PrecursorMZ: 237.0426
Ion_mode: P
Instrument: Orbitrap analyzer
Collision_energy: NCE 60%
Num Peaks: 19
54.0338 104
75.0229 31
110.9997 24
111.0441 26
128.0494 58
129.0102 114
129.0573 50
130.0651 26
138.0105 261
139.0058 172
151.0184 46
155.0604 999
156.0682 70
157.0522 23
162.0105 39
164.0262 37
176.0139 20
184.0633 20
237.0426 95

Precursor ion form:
[M+H]+
From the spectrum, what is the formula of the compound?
C11H9ClN2O2
Inferred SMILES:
C(=O)(O)c1nn(-c2ccccc2Cl)cc1C
